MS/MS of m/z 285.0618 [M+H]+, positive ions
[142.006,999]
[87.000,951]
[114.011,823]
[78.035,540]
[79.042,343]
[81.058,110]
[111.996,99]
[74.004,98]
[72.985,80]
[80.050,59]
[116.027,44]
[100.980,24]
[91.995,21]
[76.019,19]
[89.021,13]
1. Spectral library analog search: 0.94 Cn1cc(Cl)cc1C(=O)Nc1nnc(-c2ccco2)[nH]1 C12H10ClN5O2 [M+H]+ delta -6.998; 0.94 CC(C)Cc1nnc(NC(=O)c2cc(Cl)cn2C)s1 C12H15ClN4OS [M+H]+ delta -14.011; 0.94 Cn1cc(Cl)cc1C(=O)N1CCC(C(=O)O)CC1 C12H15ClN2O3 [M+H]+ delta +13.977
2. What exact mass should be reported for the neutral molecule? 284.0539
3. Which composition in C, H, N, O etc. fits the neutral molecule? C10H12ClF3N2O2
4. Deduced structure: C(C)(O)(CNC(=O)c1cc(Cl)cn1C)C(F)(F)F
5. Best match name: 4-chloro-1-methyl-N-(3,3,3-trifluoro-2-hydroxy-2-methylpropyl)-1H-pyrrole-2-carboxamide
6. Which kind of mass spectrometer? Bruker timsTOF Pro 2
7. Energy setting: 60 eV
8. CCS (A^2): 155.7
